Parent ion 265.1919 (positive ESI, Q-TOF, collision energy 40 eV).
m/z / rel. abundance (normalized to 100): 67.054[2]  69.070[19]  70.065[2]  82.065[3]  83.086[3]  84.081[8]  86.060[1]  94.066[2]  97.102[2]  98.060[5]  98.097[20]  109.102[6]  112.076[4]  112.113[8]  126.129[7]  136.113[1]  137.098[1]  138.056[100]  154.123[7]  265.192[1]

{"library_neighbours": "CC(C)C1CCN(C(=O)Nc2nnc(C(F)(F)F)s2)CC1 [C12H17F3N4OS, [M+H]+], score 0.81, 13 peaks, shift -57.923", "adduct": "[M+H]+", "candidate_formulas": "C8H24N8S (+0.6 ppm), C12H25FN2O3 (-1.1 ppm), C15H24N2O2 (+3.2 ppm), C14H29ClO2 (-3.7 ppm), C8H21FN8O (+9.0 ppm); 8 CHNOPSFCl formulas within 10 ppm", "formula": "C15H24N2O2", "fragments": "138.056 C7H8NO2+, 112.113 C7H14N+, 98.097 C6H12N+, 84.081 C5H10N+, 69.070 C5H9+", "smiles": "CCC1CCCN(C(=O)c2cc(C(C)C)on2)CC1"}
